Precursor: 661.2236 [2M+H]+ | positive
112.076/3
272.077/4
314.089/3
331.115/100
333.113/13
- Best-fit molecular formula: C14H22N2O3S2
- Fragment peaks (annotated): 272.077 C12H18NO2S2+, 112.076 C6H10NO+
- List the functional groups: amide, sulfonamide, thiophene
- Assigned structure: CC(C)(C)c1ccc(S(=O)(=O)NC2(CC(N)=O)CCC2)s1
- MS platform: Bruker timsTOF Pro 2
- Which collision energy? 20 eV
- CCS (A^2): 245.5
